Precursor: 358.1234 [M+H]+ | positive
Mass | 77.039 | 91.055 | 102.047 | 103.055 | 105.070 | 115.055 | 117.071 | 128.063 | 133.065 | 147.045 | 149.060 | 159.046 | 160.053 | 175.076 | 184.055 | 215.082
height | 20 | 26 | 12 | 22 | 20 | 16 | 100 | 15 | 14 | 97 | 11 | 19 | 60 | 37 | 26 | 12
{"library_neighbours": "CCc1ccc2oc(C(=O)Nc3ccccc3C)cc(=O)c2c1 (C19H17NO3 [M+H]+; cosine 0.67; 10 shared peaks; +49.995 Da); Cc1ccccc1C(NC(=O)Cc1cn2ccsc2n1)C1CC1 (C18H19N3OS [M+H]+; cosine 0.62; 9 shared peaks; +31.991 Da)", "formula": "C18H19N3O3S", "fragments": "184.055 C7H10N3OS+, 175.076 C11H11O2+, 159.046 C10H7O2+, 147.045 C9H7O2+, 117.071 C9H9+, 103.055 C8H7+, 91.055 C7H7+, 77.039 C6H5+", "smiles": "CCc1ccc2oc(C(=O)Nc3nnc(CC(C)C)s3)cc(=O)c2c1", "instrument": "Bruker timsTOF Pro 2", "collision_energy": "60 eV", "ccs": "193.5"}
